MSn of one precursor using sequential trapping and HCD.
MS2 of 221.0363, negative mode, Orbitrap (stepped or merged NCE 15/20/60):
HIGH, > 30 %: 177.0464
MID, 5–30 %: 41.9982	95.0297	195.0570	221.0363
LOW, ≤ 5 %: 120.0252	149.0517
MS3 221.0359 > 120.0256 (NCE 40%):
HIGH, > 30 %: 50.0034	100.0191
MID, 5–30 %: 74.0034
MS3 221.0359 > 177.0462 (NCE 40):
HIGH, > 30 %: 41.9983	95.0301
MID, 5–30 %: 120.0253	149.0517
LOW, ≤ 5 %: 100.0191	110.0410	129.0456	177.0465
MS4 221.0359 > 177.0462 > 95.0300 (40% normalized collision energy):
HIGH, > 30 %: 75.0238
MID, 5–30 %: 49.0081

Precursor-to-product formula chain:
C10H6FN2O3- -(CO2)-> C9H6FN2O-
- What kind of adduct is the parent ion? [M-H]-
- Assigned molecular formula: C10H7FN2O3
- Annotated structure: O=C(O)Cn1cnc2ccc(F)cc2c1=O
- Compound: 2-(6-fluoro-4-oxo-3,4-dihydroquinazolin-3-yl)acetic acid
